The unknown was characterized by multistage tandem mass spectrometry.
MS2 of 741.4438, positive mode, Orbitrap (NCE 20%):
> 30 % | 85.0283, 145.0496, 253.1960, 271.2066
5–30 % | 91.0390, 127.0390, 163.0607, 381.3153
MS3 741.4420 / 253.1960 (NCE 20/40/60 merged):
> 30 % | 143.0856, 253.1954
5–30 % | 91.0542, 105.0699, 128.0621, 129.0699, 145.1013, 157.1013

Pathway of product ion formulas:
C39H65O13+, minus C20H40O13 gives C19H25+
adduct	[M+H-H2O]+
formula	C39H66O14
class	Steroids and steroid derivatives
np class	Terpenoids; Steroids; Furostane steroids
smiles	CC(C)CCC1(O)OC2C(O)C3C4CCC5CC(OC6OC(CO)C(O)C(O)C6OC6OC(CO)C(O)C(O)C6O)CCC5(C)C4CCC3(C)C2C1C
name	Anemarrhenasaponin I
